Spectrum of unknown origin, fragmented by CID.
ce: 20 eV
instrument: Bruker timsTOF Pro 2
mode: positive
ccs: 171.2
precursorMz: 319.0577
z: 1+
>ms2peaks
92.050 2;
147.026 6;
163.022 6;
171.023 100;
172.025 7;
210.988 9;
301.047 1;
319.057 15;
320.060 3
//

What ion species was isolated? [M+H]+. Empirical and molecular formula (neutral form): C15H14N2O2S2. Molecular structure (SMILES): Cc1sc2ccccc2c1S(=O)(=O)NCc1ccccn1. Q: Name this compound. 2-methyl-N-[(pyridin-2-yl)methyl]-1-benzothiophene-3-sulfonamide.
